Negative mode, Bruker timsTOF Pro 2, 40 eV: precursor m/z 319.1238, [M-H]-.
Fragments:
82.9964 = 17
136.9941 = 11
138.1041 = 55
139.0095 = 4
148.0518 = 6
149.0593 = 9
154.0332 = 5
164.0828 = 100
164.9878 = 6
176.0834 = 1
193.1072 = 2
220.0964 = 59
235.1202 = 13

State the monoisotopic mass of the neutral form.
320.1307
Parent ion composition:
C15H19N4O2S-
Which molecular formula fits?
C15H20N4O2S
Annotated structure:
CN(CC(=O)Nc1cc(C(C)(C)C)n[nH]1)C(=O)c1cccs1
What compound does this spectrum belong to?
N-(3-tert-butyl-1H-pyrazol-5-yl)-2-[N-methyl-1-(thiophen-2-yl)formamido]acetamide
